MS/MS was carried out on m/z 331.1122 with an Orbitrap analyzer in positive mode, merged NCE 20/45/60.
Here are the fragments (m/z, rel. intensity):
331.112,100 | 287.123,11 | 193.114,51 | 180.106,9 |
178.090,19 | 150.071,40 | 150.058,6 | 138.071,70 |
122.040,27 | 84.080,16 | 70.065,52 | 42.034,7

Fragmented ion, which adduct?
[M+H]+
What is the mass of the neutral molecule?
330.1050
The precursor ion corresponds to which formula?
C14H20FN2O4S+
Which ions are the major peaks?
193.114 C11H14FN2+, 138.071 C8H9FN+, 70.065 C4H8N+
Interpret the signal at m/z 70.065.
C4H8N+
Which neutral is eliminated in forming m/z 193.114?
C3H6O4S
Empirical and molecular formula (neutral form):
C14H19FN2O4S
In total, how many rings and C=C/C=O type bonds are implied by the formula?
6
What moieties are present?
carboxylic acid; tertiary amine; aniline nitrogen; benzene ring; piperazine; aryl fluoride
Proposed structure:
O=C(O)CS(=O)(=O)CCN1CCN(c2ccc(F)cc2)CC1
